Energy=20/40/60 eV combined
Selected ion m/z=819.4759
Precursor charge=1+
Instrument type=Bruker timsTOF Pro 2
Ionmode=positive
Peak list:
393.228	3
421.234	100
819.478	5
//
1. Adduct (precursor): [2M+Na]+
2. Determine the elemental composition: C21H30N6O2
